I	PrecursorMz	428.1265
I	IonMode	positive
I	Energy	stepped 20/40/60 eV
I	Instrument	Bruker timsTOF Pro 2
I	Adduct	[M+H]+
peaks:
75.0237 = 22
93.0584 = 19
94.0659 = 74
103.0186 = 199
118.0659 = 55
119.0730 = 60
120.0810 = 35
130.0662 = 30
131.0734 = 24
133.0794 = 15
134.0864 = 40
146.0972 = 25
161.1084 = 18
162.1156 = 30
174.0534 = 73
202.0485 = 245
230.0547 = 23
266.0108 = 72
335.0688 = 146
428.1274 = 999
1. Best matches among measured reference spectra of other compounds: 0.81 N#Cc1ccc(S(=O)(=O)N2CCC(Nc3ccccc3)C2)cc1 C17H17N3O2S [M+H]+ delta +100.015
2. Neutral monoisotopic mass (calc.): 427.1177
3. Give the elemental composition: C19H20F3N3O3S
4. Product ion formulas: 335.0688 C13H14F3N2O3S+, 266.0108 C9H7F3NO3S+, 202.0485 C9H7F3NO+, 174.0534 C8H7F3N+, 119.0730 C8H9N+
5. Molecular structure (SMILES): c1cc(C(=O)NCC(F)(F)F)ccc1S(=O)(=O)N1CCC(Nc2ccccc2)C1
6. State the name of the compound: 4-{[3-(phenylamino)pyrrolidin-1-yl]sulfonyl}-N-(2,2,2-trifluoroethyl)benzamide
